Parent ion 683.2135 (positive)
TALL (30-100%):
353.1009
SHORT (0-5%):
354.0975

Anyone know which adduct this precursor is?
[2M+Na]+
What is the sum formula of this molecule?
C19H14N4O2
Interpreted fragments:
353.1009 C19H14N4NaO2+
Anyone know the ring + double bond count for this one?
15
Instrument:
Bruker timsTOF Pro 2
Collision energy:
20 eV
CCS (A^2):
235.7
